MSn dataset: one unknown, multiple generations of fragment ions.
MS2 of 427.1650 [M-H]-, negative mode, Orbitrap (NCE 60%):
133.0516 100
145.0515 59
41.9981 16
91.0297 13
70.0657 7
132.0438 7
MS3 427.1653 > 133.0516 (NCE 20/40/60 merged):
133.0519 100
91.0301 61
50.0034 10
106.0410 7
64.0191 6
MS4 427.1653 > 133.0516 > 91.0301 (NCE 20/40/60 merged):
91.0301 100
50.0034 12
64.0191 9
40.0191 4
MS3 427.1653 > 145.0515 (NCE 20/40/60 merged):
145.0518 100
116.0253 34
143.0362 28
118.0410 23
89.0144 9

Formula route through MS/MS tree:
C21H24ClN6O2- -(C15H19ClN2O2)-> C6H5N4- -(CH2N2)-> C5H3N2-
C21H24ClN6O2- -(C14H19ClN2O2)-> C7H5N4-
- Neutral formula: C21H25ClN6O2
- Suggested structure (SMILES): NC1(C(=O)NC(CCO)c2ccc(Cl)cc2)CCN(c2ncnc3[nH]ccc23)CC1
- State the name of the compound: capivasertib
